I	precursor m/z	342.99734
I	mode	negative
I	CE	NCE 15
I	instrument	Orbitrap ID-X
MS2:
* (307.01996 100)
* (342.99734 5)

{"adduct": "[M+Cl]-", "formula": "C12H13BrN4O", "fragments": "307.01996 C12H12BrN4O-", "smiles": "n1cnn(CC(C)C(=O)Nc2ccc(Br)cc2)c1"}
